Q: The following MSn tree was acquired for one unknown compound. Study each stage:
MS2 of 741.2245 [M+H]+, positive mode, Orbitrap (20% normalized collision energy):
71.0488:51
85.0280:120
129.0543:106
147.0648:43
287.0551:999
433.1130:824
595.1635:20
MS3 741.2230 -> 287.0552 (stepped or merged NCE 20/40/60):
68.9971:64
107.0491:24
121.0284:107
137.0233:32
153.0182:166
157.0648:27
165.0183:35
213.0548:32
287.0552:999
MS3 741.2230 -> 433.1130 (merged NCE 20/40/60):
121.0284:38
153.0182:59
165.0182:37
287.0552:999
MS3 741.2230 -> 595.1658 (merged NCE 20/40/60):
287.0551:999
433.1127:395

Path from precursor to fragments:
C33H41O19+ -(C18H30O13)-> C15H11O6+
C33H41O19+ -(C12H20O9)-> C21H21O10+
C33H41O19+ -(C6H10O4)-> C27H31O15+
Suggest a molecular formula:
C33H40O19
What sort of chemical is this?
Flavonoids
Origin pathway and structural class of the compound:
Shikimates and Phenylpropanoids > Flavonoids
Molecular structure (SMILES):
CC1OC(OCC2OC(Oc3c(-c4ccc(O)cc4)oc4cc(OC5OC(C)C(O)C(O)C5O)cc(O)c4c3=O)C(O)C(O)C2O)C(O)C(O)C1O
Exam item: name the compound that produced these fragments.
Robinin
Predominant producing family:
Fabaceae
